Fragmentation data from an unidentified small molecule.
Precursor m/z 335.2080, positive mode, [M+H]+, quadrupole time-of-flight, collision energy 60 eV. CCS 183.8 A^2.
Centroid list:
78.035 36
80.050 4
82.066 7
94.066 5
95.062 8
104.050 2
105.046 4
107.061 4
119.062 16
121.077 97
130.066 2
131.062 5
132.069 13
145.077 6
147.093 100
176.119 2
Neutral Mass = 334.2005
Precursor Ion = C17H27N4O3+
Fragments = 147.093 C9H11N2+, 121.077 C7H9N2+, 78.035 C5H4N+
Formula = C17H26N4O3
Rdbe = 7
Smiles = COC1CC(CO)N(C(=O)CN2CCN(c3ccccn3)CC2)C1
